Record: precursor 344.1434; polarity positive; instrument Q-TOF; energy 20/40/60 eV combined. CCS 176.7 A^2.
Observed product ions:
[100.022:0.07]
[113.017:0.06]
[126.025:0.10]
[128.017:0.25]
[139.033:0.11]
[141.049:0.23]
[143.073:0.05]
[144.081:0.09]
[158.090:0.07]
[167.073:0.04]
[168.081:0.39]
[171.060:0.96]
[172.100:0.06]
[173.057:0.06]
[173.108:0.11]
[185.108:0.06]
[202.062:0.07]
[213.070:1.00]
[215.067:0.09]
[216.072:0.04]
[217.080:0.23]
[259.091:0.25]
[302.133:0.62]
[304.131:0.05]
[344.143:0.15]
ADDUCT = [M+H]+
NEUTRAL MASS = 343.1354
PRECURSOR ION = C18H22N3O2S+
FRAGMENTS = 302.133 C16H20N3OS+; 259.091 C14H15N2OS+; 171.060 C7H11N2OS+; 141.049 C6H9N2S+; 139.033 C6H7N2S+
NEUTRAL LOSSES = C2H2O (ketene) to 302.133
FORMULA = C18H21N3O2S
RDBE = 10
GROUPS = amide, methoxy, aniline nitrogen, benzene ring, thiazole, alkyne
SMILES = C#Cc1cccc(N(C)Cc2csc(N(CCOC)C(C)=O)n2)c1
